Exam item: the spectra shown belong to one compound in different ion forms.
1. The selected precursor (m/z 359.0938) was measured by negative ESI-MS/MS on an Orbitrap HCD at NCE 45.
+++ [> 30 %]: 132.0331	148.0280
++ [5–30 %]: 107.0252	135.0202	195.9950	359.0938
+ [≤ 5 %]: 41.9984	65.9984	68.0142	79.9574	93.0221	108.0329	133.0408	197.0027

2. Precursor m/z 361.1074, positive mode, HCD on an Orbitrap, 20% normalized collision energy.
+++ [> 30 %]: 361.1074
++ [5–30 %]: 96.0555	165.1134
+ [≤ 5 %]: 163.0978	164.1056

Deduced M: 360.1011 from 359.0938 as [M-H]-; 360.1001 from 361.1074 as [M+H]+.
FORMULA: C15H16N6O3S
FRAGMENTS: from the [M+H]+ precursor, 165.1134 C8H13N4+, 163.0978 C8H11N4+, 96.0555 C4H6N3+
SMILES: O=c1[nH]c2ccc(S(=O)(=O)N3CCN(c4cccnn4)CC3)cc2[nH]1
